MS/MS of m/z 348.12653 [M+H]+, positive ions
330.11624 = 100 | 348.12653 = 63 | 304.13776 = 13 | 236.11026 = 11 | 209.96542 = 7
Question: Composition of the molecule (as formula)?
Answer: C18H21NO4S
Question: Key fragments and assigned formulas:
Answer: 330.11624 C18H20NO3S+; 304.13776 C17H22NO2S+; 236.11026 C13H18NOS+
Question: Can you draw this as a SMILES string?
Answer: CC(C)(C)C1CCc2c(sc(NC(=O)c3ccco3)c2C(=O)O)C1
Question: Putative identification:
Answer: CaCCinh-A01
Question: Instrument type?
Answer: Orbitrap ID-X
Question: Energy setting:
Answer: 20% (normalized)
